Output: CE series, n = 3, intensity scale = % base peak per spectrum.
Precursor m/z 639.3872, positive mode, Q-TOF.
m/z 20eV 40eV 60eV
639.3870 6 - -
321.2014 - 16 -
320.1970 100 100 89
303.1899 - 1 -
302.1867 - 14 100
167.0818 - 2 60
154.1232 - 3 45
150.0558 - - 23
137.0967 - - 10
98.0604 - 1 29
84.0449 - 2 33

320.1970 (C17H26N3O3+) dominates at low energy and 302.1867 (C17H24N3O2+) at high energy.
How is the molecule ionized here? [2M+H]+
Deduce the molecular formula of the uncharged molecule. C17H25N3O3
Best-matching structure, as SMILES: CC(C)(C)C1NC(=O)CCC1NC(=O)c1noc2c1CCCC2
